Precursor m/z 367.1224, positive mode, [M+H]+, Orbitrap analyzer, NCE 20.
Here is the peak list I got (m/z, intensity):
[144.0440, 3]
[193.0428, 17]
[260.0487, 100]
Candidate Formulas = C19H18N4O2S (+0.2 ppm), C17H12F2N8 (-0.5 ppm), C11H20ClFN8OS (-0.6 ppm), C14H18F4N4OS (+3.8 ppm); 60 CHNOPSFCl formulas within 5 ppm
Formula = C19H18N4O2S
Precursor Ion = C19H19N4O2S+
Smiles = Cc1ccc(NC(=O)CSc2nc(=O)cc(N)n2-c2ccccc2)cc1
Name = 2-[(6-amino-4-oxo-1-phenyl-1,4-dihydro-2-pyrimidinyl)thio]-N-(4-methylphenyl)acetamide
